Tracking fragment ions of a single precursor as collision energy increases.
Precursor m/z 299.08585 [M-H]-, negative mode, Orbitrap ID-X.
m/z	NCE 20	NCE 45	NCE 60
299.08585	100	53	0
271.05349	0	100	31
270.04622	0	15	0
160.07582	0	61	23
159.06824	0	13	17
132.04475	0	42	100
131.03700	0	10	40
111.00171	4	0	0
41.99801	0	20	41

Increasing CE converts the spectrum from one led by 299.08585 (C16H15N2O2S-) to one led by 132.04475 (C8H6NO-).
Fragments: 271.05349 C14H11N2O2S-, 270.04622 C14H10N2O2S-, 160.07582 C10H10NO-, 159.06824 C10H9NO-, 132.04475 C8H6NO-, 131.03700 C8H5NO-, 41.99801 CNO-
Formula: C16H16N2O2S
Smiles: CCN1C(=O)Cc2cc(C(=O)NCc3cccs3)ccc21
Name: 1-ETHYL-2-OXO-N-[(THIOPHEN-2-YL)METHYL]-2,3-DIHYDRO-1H-INDOLE-5-CARBOXAMIDE
